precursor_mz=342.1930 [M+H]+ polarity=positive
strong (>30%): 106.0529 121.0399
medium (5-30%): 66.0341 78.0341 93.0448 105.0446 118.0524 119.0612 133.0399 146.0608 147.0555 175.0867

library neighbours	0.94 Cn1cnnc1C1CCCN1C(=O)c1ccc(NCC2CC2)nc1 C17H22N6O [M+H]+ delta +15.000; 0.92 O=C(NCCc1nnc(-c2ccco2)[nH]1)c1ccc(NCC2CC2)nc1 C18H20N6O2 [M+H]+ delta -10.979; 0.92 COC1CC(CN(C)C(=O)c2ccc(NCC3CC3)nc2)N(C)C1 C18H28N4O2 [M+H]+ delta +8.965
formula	C18H23N5O2
fragments	133.0399 C7H5N2O+, 121.0399 C6H5N2O+, 106.0529 C6H6N2+
smiles	COC1CC(c2ncc[nH]2)N(C(=O)c2ccc(NCC3CC3)nc2)C1
instrument	Bruker timsTOF Pro 2
collision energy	60 eV
ccs	190.8
